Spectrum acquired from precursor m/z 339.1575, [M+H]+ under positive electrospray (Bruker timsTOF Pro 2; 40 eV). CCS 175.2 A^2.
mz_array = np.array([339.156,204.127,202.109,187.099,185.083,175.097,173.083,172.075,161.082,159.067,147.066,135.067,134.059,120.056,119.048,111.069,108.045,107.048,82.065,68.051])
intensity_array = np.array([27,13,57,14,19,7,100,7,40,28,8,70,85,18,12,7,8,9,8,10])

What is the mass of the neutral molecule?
338.1491
Composition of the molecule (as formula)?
C17H18N6O2
DBE:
12
Structure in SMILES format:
c1ccc(OCC(=O)N2CCC(Nc3ccc4nccn4n3)C2)cn1
